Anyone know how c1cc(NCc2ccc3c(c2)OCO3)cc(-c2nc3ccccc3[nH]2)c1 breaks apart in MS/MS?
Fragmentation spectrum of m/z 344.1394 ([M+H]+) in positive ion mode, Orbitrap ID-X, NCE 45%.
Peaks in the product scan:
**SMALL [up to 5%]** 182.084
**MEDIUM [5 to 30%]** 209.095,222.103,344.139
**LARGE [over 30%]** 135.044
